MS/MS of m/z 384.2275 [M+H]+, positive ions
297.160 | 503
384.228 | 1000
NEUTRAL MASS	383.2209
FORMULA	C22H29N3O3
GROUPS	amide, tertiary amine, benzene ring, pyridine, morpholine
SMILES	O=C(Cn1ccc(=O)c2ccccc21)NCC1(N2CCOCC2)CCCCC1
INSTRUMENT	Orbitrap ID-X
COLLISION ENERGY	15% (normalized)
